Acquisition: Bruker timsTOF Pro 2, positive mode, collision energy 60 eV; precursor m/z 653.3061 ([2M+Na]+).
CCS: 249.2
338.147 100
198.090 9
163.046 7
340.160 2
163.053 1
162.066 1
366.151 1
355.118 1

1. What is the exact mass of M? 315.1583
2. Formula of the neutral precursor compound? C17H21N3O3
3. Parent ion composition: C34H42N6NaO6+
4. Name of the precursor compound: 2-[(3-methylphenyl)methyl]-3-[2-(1H-pyrazol-1-yl)propanamido]propanoic acid
5. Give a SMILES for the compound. Cc1cccc(CC(CNC(=O)C(C)n2cccn2)C(=O)O)c1
